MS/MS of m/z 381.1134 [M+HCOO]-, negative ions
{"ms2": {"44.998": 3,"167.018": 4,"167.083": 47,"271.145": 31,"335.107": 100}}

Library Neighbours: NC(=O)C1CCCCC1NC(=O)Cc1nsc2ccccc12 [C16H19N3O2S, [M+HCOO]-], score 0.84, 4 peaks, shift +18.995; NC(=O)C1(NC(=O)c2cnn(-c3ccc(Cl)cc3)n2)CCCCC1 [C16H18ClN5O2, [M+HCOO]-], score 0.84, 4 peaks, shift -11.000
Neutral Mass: 336.1144
Candidate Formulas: C8H20Cl2F2N8 (-1.2 ppm), C10H19F3N2O7 (+2.3 ppm), C16H20N2O4S (+2.4 ppm), C14H22FO6P (+4.1 ppm), C14H17FN6OS (-4.9 ppm); 38 CHNOPSFCl formulas within 5 ppm
Formula: C16H20N2O4S
Smiles: c1cccc2c1CC(C(=O)NC1(C(=O)NC)CCCC1)S2(=O)=O
Instrument: Orbitrap ID-X
Collision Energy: 15% (normalized)
